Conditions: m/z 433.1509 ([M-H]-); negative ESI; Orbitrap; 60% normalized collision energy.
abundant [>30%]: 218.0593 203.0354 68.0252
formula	C23H22N4O5
fragments	203.0354 C11H7O4-, 68.0252 C2H2N3-
smiles	O(C)c1cc(OC)c2c(C)c(CC(=O)Nc3ccc(Cn4cncn4)cc3)c(=O)oc2c1
